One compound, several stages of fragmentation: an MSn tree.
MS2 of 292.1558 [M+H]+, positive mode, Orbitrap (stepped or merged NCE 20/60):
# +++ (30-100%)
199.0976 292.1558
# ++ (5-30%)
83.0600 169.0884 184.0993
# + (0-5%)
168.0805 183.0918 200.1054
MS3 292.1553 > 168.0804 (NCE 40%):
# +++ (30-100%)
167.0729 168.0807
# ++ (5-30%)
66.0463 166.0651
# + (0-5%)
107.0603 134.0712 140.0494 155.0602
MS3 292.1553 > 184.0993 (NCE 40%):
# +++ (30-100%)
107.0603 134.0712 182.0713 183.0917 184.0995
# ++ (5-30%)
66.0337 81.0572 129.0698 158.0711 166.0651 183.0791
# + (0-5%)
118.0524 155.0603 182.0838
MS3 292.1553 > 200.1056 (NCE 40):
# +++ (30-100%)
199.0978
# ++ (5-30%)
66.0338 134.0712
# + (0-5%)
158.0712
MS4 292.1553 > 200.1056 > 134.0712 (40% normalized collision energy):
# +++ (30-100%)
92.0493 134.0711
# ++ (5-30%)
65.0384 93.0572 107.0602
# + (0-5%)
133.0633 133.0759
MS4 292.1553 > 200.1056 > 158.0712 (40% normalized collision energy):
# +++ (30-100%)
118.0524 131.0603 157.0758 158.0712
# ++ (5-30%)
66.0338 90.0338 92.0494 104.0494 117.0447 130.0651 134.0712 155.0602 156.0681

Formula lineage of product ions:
C17H18N5+ -(C5H8N4)-> C12H10N+
C17H18N5+ -(C5H6N3)-> C12H12N2+
C17H18N5+ -(C6H6N)-> C11H12N4+ -(C2H4N)-> C9H8N3+
- Provide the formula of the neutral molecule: C17H17N5
- SMILES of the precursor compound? c1(C)cc(N)nc(Nc2ccc(Nc3ccccc3)cc2)n1
